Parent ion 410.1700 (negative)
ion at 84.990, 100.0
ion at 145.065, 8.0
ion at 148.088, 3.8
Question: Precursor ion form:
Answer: [M-H]-
Question: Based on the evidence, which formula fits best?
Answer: C20H24F3N3O3
Question: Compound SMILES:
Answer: Cc1c(CCC(=O)NC2(c3cccc(OC(F)(F)F)c3)CCOCC2)cnn1C
Question: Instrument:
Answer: Orbitrap ID-X
Question: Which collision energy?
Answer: NCE 60
